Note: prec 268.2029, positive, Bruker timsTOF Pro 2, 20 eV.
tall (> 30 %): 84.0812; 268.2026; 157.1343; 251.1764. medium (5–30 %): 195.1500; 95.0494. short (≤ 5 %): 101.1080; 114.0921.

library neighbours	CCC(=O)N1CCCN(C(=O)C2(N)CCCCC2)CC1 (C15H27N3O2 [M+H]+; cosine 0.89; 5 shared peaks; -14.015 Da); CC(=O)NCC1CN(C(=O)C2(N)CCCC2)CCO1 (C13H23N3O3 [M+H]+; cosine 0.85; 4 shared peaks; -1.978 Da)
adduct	[M+H]+
formula	C14H25N3O2
fragments	251.1764 C14H23N2O2+, 157.1343 C8H17N2O+, 84.0812 C5H10N+
smiles	CCC(=O)N1CCCN(C(=O)C2(N)CCCC2)CC1
